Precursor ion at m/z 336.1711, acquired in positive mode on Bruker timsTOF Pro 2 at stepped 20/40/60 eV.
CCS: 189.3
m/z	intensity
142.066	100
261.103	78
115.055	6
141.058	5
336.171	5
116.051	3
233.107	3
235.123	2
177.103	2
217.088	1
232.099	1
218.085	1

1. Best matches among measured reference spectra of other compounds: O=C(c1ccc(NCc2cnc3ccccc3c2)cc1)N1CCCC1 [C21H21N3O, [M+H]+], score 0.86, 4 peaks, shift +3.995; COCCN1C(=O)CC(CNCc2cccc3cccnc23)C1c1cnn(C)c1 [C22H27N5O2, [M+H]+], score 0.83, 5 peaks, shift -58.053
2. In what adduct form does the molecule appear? [M+H]+
3. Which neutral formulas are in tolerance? C13H26F4NO2P (+0.3 ppm), C11H23FN7O2P (+1.0 ppm), C20H21N3O2 (+1.3 ppm), C15H22ClN7 (+3.9 ppm), C12H22FN5O5 (+9.9 ppm); 37 CHNOPSFCl formulas within 10 ppm
4. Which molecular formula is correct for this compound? C20H21N3O2
5. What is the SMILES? CC(CO)NC(=O)c1ccc(NCc2cccc3cccnc23)cc1
6. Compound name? N-(1-hydroxypropan-2-yl)-4-{[(quinolin-8-yl)methyl]amino}benzamide
